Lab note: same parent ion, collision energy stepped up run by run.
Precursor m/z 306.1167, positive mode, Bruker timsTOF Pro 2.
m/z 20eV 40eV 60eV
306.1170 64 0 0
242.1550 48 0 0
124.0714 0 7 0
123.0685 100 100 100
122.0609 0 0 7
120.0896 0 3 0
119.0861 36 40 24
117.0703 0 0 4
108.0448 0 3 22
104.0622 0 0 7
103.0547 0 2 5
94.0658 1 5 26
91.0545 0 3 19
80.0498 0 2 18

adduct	[M+H]+
fragments	123.0685 C7H9NO+, 119.0861 C9H11+, 108.0448 C6H6NO+, 94.0658 C6H8N+, 91.0545 C7H7+, 80.0498 C5H6N+
formula	C16H19NO3S
smiles	Cc1ccc(C)c(CS(=O)(=O)Cc2ccn(C)c(=O)c2)c1
